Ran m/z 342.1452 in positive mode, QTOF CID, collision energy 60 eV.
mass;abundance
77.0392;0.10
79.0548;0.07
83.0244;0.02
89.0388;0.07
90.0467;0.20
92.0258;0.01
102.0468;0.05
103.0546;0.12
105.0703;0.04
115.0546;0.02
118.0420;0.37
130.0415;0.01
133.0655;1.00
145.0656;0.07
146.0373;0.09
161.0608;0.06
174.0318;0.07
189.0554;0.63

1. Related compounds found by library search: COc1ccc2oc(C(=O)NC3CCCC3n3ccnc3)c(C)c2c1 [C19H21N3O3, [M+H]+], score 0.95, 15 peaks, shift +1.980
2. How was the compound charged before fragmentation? [M+H]+
3. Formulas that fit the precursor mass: C18H19N3O4 (+1.1 ppm), C11H25ClN5O3P (-1.3 ppm), C11H16F5N7 (-2.4 ppm), C15H23ClF3NO2 (+2.9 ppm), C14H26F2NO2PS (-3.1 ppm); 56 CHNOPSFCl formulas within 10 ppm
4. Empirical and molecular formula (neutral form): C18H19N3O4
5. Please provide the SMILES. COc1ccc2oc(C(=O)N3CCCC3c3nc(C)no3)c(C)c2c1
